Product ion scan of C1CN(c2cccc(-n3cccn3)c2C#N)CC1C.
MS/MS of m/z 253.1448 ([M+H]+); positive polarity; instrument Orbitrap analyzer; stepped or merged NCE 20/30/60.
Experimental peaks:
strong (>30%): 209.107 236.118 253.145
medium (5-30%): 143.060 155.060 167.073 170.071 193.076 194.084 197.082 220.087 221.095
weak (<5%): 168.081 184.087 207.092 226.134
